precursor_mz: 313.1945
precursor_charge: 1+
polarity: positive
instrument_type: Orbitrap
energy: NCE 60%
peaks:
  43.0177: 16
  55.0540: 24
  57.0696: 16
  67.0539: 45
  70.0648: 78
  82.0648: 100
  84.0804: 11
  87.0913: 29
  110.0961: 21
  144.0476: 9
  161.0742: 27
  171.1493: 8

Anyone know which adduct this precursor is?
[M+H]+
Molecular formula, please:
C16H28N2O2S
Elucidated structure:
C1COCCC1N1CCC(NC(=O)CSC2CCCC2)C1
